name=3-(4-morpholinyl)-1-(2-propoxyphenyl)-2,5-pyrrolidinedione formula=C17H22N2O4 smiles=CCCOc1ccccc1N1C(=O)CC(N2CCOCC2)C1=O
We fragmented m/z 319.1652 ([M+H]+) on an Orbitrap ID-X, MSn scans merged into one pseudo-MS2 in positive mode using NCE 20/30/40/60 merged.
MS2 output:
{42.034, 141}[C2H4N+]  {67.029, 120}[C3H3N2+]  {70.065, 143}[C4H8N+]  {72.080, 210}[C4H10N+]  {94.065, 390}[C6H8N+]  {98.060, 122}[C5H8NO+]  {114.091, 546}[C6H12NO+]  {136.039, 334}[C7H6NO2+]  {140.070, 1000}[C7H10NO2+]  {215.032, 202}  {274.106, 103}[C15H16NO4+]  {291.170, 388}[C16H23N2O3+]  {319.165, 250}[C17H23N2O4+]
